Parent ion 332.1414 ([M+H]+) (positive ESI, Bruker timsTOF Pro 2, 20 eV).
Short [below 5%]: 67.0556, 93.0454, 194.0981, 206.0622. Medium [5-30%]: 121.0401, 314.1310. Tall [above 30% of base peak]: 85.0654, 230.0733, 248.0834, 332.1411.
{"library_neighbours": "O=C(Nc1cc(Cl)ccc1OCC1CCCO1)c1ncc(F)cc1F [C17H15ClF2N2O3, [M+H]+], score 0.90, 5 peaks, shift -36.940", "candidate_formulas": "C17H18FN3O3 (+2.7 ppm), C25H17N (-6.0 ppm), C12H24F3N3S2 (-6.8 ppm); 55 CHNOPSFCl formulas within 10 ppm", "formula": "C17H18FN3O3", "smiles": "Cc1cnc(C(=O)Nc2cc(F)ccc2OCC2CCCO2)cn1"}
